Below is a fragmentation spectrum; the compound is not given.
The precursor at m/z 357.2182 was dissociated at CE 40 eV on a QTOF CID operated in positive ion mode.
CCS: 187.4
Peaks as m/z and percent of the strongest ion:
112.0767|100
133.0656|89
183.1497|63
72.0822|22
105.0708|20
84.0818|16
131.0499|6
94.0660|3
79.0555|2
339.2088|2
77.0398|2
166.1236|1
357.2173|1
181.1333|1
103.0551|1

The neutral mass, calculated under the [M+H]+ assumption, is 357.2182 - 1.0073 = 356.2109 Da.
Against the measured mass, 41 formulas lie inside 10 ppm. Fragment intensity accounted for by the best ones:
C14H28N8OS +0.7 ppm, 100%
C21H28N2O3 +2.6 ppm, 100%
C15H29N6O2P +5.5 ppm, 100%
Equal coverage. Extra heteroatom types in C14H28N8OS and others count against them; C21H28N2O3 stands (+2.6 ppm, RDBE 9).
Reading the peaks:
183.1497 C10H19N2O+, loss of C11H10O2
133.0656 C9H9O+, loss of C12H20N2O2
112.0767 C6H10NO+, loss of C15H19NO2
105.0708 C8H9+, loss of C13H20N2O3
72.0822 C4H10N+, loss of C17H19NO3
This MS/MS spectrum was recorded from O=C(CC1CCOc2ccccc21)N1CCC(C(=O)N2CCCC2)CC1, which has the formula C21H28N2O3.
